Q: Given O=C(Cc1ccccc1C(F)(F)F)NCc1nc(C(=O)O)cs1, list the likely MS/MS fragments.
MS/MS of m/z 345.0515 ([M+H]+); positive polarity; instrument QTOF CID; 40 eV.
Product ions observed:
159.0421:100 141.0125:49 141.9964:31 111.9859:17 143.9921:13 109.0456:5 124.9932:3 113.0713:3 129.9962:2 144.9997:2
Collision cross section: 169.4
